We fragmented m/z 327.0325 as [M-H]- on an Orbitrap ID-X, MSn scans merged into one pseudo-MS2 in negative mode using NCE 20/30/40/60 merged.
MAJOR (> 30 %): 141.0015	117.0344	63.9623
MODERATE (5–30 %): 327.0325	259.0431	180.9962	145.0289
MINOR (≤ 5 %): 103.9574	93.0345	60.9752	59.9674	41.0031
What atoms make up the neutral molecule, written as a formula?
C17H12O5S
Which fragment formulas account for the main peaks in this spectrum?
180.9962 C8H5O3S-, 145.0289 C9H5O2-, 141.0015 C6H5O2S-, 117.0344 C8H5O-, 63.9623 O2S-, 60.9752 CHOS-, 41.0031 C2HO-
What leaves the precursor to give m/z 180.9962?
C9H6O2
Connectivity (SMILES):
c1cccc2oc(=O)c(C(=O)CS(=O)(=O)c3ccccc3)cc12
Name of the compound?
3-[2-(benzenesulfonyl)acetyl]chromen-2-one
